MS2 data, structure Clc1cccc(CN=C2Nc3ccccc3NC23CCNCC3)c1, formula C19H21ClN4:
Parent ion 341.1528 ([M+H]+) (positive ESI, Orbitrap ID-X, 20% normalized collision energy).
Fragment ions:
145.0760 [98], 174.1027 [23], 200.1183 [166], 216.1373 [26], 312.1264 [44], 324.1262 [87], 341.1526 [1000]
